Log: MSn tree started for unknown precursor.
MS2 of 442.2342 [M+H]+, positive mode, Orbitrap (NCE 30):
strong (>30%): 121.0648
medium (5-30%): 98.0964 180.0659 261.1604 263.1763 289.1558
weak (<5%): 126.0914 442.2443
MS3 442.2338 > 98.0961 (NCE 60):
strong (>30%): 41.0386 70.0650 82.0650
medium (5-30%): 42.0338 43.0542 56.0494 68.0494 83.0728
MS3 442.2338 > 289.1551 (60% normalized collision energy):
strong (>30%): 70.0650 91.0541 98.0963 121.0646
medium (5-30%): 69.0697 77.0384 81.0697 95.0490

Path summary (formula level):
C24H32N3O5+ -(C18H20N2O5)-> C6H12N+
C24H32N3O5+ -(C8H11NO2)-> C16H21N2O3+
Formula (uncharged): C24H31N3O5
Structural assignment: COc1cccc(CNC(=O)C2(C)CCCN(C(=O)Nc3cc(OC)cc(OC)c3)C2)c1
Record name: N1-(3,5-DIMETHOXYPHENYL)-N3-[(3-METHOXYPHENYL)METHYL]-3-METHYLPIPERIDINE-1,3-DICARBOXAMIDE
